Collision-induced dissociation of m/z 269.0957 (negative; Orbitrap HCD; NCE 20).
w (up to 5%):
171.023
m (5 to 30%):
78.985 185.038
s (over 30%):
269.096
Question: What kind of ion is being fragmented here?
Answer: [M-H]-
Question: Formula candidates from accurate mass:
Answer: C9H16F2N2O5 (+0.9 ppm), C10H20FO5P (-1.0 ppm), C14H19ClO3 (+2.6 ppm), C12H18N2O3S (-3.1 ppm), C12H21ClF2S (+3.4 ppm); 13 CHNOPSFCl formulas within 5 ppm
Question: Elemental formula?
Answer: C12H18N2O3S
Question: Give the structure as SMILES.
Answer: CS(=O)(=O)c1ccc(NCC2(O)CCCC2)nc1
